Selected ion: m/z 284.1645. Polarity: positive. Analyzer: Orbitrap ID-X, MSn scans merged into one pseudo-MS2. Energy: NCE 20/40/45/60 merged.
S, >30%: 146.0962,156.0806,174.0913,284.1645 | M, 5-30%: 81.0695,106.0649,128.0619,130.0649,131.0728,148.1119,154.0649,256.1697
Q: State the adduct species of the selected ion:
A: [M+H-H2O]+
Q: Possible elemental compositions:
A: C18H23NO3 (0.0 ppm), C16H25F2NS (+0.7 ppm), C13H26F3NOS (-3.1 ppm); 11 CHNOPSFCl formulas within 5 ppm
Q: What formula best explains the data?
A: C18H23NO3
Q: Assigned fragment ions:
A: 256.1697 C17H22NO+; 174.0913 C11H12NO+; 156.0806 C11H10N+; 146.0962 C10H12N+; 130.0649 C9H8N+
Q: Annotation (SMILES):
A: O=C(O)C1CCCCC1C(=O)Nc1cccc2c1CCCC2
